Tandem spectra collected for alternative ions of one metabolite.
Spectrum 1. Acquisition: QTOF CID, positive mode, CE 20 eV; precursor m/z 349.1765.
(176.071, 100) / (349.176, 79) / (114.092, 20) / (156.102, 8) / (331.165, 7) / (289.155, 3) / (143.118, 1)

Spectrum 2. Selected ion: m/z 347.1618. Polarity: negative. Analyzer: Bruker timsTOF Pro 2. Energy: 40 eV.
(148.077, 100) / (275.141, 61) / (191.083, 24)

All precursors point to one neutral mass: 348.1692 from 349.1765 as [M+H]+, 348.1691 from 347.1618 as [M-H]-.
formula	C18H24N2O5
fragments	from the [M+H]+ precursor, 331.165 C18H23N2O4+, 176.071 C10H10NO2+, 156.102 C8H14NO2+, 114.092 C6H12NO+
smiles	CC(=O)NCc1ccc(C(=O)N(CCC(=O)O)CC2CCCO2)cc1
name	3-{1-[4-(acetamidomethyl)phenyl]-N-[(oxolan-2-yl)methyl]formamido}propanoic acid
